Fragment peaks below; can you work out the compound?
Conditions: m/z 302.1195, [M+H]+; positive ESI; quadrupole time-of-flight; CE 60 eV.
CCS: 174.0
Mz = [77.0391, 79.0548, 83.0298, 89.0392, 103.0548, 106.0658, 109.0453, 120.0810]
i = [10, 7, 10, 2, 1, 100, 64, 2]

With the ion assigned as [M+H]+, the free molecule has mass 302.1195 - 1.0073 = 301.1122.
Of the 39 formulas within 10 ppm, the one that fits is C17H16FNO3 (+2.7 ppm, RDBE 10).
Proposed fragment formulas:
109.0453 C7H6F+, loss of C10H11NO3; fluorobenzyl
79.0548 C6H7+, loss of C11H10FNO3
77.0391 C6H5+, loss of C11H12FNO3; phenyl
Structure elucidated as O=C(O)CCc1ccc(NC(=O)Cc2ccc(F)cc2)cc1; its formula is C17H16FNO3.
